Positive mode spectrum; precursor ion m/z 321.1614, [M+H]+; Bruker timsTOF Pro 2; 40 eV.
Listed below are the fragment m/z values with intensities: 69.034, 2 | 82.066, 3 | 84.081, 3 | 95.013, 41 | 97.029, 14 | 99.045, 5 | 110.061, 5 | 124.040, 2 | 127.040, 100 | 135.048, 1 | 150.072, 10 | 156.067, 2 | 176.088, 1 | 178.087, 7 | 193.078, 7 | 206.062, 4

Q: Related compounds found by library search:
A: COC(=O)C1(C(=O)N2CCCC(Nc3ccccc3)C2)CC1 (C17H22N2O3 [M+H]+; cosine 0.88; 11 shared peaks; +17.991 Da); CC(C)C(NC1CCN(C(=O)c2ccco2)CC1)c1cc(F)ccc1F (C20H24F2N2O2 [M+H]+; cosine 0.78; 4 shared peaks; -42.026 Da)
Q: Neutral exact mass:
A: 320.1536
Q: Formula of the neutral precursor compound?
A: C17H21FN2O3
Q: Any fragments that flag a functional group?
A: 84.081 = tetrahydropyridinium (piperidine type)
Q: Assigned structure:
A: COC(=O)C1(C(=O)N2CCC(Nc3ccccc3F)CC2)CC1
